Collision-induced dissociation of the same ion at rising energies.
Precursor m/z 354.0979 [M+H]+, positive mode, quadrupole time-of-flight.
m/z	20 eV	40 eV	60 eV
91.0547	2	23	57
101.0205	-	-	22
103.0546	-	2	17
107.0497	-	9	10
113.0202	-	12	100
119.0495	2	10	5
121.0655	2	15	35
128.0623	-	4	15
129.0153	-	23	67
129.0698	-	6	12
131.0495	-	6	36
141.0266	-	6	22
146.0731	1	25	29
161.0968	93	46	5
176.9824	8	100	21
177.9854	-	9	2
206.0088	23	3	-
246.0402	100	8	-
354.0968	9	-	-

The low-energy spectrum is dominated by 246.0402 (C10H10F2NO2S+), the high-energy spectrum by 113.0202 (C6H3F2+).
1. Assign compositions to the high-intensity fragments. 246.0402 C10H10F2NO2S+; 206.0088 C7H6F2NO2S+; 176.9824 C6H3F2O2S+; 146.0731 C10H10O+; 131.0495 C9H7O+; 129.0698 C10H9+; 128.0623 C10H8+; 113.0202 C6H3F2+
2. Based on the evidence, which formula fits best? C17H17F2NO3S
3. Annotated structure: COc1ccccc1C1CCN(S(=O)(=O)c2c(F)cccc2F)C1
